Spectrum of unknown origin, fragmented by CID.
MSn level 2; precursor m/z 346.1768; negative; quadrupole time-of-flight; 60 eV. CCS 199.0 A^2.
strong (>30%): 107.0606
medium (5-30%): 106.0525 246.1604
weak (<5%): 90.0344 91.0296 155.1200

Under [M-H]-, neutral M equals 346.1768 + 1.0073 = 347.1841 Da.
Got 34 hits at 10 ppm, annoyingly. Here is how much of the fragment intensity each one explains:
C18H25N3O4 -1.2 ppm, 100%
C12H26N7O3P +1.7 ppm, 100%
C14H21N9O2 +6.5 ppm, 100%
Tie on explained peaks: C18H25N3O4 vs C14H21N9O2. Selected C18H25N3O4 at -1.2 ppm, RDBE 8.
Fragments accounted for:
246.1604 C14H20N3O-, loss of C4H4O3
107.0606 C6H7N2-, loss of C12H17NO4
Proposed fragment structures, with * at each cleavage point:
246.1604 *Nc1cccc(NC(=O)CN2CCCCCC2)c1
107.0606 *Nc1cccc(N*)c1
Identified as CC(C(=O)O)C(=O)Nc1cccc(NC(=O)CN2CCCCCC2)c1 (molecular formula C18H25N3O4).
